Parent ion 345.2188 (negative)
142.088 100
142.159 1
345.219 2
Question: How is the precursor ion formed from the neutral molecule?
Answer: [M-H]-
Question: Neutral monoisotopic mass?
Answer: 346.2256
Question: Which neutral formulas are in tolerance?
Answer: C20H30N2O3 (+1.3 ppm), C18H35O4P (-3.5 ppm), C15H30F4N2O2 (+5.0 ppm), C13H27FN8O2 (+5.7 ppm), C17H34N2O3S (-8.5 ppm); 19 CHNOPSFCl formulas within 10 ppm
Question: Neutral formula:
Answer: C20H30N2O3
Question: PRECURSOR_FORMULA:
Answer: C20H29N2O3-
Question: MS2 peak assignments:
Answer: 142.088 C7H12NO2-
Question: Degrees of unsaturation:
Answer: 7
Question: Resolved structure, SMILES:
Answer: O=C(O)C1CCN(C(=O)NCC(Cc2ccccc2)C(C)C)CC1C
Question: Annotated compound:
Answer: 1-[(2-benzyl-3-methylbutyl)carbamoyl]-3-methylpiperidine-4-carboxylic acid
Question: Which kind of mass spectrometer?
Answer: Bruker timsTOF Pro 2
Question: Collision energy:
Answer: 20/40/60 eV combined
Question: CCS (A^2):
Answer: 187.3
